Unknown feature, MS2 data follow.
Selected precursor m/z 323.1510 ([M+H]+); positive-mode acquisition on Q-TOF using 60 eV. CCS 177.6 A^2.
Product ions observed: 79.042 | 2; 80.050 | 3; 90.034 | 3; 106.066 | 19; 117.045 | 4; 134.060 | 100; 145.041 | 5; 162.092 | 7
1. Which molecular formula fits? C18H18N4O2
2. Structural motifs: amide, benzene ring, pyridine, pyrazole
3. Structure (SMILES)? O=C(NC1CCCOC1c1ccncc1)c1cccc2cn[nH]c12
4. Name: N-[(2R,3S)-2-(pyridin-4-yl)oxan-3-yl]-1H-indazole-7-carboxamide
